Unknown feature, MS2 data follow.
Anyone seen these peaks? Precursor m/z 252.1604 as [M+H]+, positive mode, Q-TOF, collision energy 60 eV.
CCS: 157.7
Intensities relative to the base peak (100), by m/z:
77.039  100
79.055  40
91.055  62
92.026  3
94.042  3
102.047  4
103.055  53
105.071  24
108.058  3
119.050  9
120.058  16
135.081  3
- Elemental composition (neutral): C14H21NO3
- Any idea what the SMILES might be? CCCN(CCc1ccc(OC)cc1)CC(=O)O
